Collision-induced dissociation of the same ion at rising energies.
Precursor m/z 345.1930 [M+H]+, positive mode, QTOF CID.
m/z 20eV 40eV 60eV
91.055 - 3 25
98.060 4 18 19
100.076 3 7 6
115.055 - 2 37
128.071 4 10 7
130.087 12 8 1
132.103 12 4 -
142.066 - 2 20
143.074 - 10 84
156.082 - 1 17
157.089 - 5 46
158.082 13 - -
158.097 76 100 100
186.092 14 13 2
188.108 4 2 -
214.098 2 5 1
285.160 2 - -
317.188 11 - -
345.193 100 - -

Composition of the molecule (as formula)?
C18H24N4O3
SMILES:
COCC1COCCN1C(=O)Cc1nnn(-c2ccc(C)cc2)c1C
